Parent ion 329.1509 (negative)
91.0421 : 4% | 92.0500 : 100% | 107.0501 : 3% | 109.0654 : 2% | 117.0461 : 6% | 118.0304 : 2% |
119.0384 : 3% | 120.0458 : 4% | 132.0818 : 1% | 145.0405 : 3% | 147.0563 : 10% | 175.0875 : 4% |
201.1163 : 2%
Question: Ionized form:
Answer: [M-H]-
Question: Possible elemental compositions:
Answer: C18H22N2O4 (+0.7 ppm), C18H28ClFS (-0.8 ppm), C16H24F2N2OS (+1.3 ppm), C19H18N6 (-3.4 ppm), C16H21F3N2O2 (+8.1 ppm); 48 CHNOPSFCl formulas within 10 ppm
Question: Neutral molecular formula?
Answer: C18H22N2O4
Question: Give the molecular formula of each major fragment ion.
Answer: 175.0875 C10H11N2O-; 147.0563 C8H7N2O-; 120.0458 C7H6NO-; 117.0461 C7H5N2-; 92.0500 C6H6N-
Question: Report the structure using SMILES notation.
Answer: O=C(NC1CC1)c1ccc(NC(=O)CC2(C(=O)O)CCCC2)cc1
Question: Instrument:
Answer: Bruker timsTOF Pro 2
Question: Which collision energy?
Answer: 60 eV
Question: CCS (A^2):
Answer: 189.6
